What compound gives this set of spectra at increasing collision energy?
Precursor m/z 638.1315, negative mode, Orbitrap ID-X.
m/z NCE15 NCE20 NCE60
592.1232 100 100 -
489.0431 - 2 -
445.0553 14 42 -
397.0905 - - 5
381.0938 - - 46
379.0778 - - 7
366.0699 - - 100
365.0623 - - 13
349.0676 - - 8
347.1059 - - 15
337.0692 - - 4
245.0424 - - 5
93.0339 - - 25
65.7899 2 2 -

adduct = [M+HCOO]-
formula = C34H27NO5S2
smiles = COc1ccc(C(=O)c2ccccc2-c2ccc3c(c2)S(=O)(=O)Cc2cc(C(=O)NCc4ccc(C)cc4)sc2-3)cc1
